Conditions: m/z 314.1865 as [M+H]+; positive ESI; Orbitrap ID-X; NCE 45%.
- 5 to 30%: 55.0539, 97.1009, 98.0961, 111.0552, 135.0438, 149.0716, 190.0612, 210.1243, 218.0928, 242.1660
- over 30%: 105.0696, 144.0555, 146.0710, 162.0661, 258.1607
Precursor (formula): C18H24N3O2+
Identify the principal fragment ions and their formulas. 258.1607 C15H20N3O+; 242.1660 C15H20N3+; 218.0928 C11H12N3O2+; 210.1243 C10H16N3O2+; 162.0661 C8H8N3O+; 146.0710 C8H8N3+; 144.0555 C8H6N3+; 105.0696 C8H9+
Interpret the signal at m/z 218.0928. C11H12N3O2+
Identify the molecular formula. C18H23N3O2
What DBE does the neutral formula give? 9
Name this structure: 3-[(2-ETHOXYPYRIDIN-3-YL)METHYL]-3-METHYL-1-(2-PHENYLETHYL)UREA
Canonical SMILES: CCOc1ncccc1CN(C)C(=O)NCCc1ccccc1
